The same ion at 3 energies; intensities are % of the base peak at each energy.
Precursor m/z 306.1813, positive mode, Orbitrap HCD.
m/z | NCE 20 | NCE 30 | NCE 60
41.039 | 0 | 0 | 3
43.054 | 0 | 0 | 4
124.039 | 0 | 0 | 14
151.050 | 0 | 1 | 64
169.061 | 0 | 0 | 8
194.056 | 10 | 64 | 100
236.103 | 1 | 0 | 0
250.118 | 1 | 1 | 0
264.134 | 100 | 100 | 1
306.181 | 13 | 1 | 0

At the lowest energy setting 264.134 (C13H18N3O3+) is the base peak; at the highest, 194.056 (C8H8N3O3+) is.
Anyone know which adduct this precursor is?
[M+H]+
Main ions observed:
264.134 C13H18N3O3+; 194.056 C8H8N3O3+
MolecularFormula:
C16H23N3O3
Tentative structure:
CCCOc1ccnc2c1c(=O)n(CCC(C)C)c(=O)n2C
